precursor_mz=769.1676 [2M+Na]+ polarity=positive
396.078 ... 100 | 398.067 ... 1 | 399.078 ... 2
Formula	C21H15N3O2S
Instrument	Bruker timsTOF Pro 2
Collision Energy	40 eV
Ccs	267.2
